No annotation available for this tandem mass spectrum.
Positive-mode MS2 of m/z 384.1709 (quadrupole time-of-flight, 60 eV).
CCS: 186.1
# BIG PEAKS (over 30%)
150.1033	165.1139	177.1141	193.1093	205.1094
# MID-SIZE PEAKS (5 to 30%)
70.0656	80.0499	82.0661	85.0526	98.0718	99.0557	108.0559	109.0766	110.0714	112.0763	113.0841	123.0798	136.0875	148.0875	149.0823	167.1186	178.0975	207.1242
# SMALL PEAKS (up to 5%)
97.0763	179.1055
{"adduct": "[M+H]+", "formula": "C16H25N5O4S", "rdbe": "7", "groups": "amide, lactam, sulfonamide, pyrrolidine, pyrazole", "smiles": "c1cnn(C)c1N1CCCC(N(CC(=O)N2CCCC2)S(C)(=O)=O)C1=O"}
